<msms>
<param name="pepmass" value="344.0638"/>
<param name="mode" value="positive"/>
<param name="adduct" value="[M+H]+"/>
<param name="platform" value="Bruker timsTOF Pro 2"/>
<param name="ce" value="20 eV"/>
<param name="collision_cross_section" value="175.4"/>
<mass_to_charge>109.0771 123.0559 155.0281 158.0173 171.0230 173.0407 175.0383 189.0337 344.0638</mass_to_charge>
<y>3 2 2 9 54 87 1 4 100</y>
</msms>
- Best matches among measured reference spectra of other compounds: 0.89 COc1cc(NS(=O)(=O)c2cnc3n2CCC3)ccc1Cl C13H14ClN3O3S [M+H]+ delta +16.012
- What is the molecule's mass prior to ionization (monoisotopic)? 343.0558
- Formulas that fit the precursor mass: C14H15ClFN3O2S (+2.2 ppm), C23H6FN3 (+5.7 ppm), C15H13F3NO3P (-5.8 ppm), C13H4F3N9 (+6.8 ppm), C11H16ClF6NS (-9.0 ppm); 101 CHNOPSFCl formulas within 10 ppm
- Candidate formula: C14H15ClFN3O2S
- To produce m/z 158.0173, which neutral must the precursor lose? C7H10N2O2S
- Connectivity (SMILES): c1(Cl)ccc(N(CC)S(=O)(=O)c2cnc3n2CCC3)c(F)c1
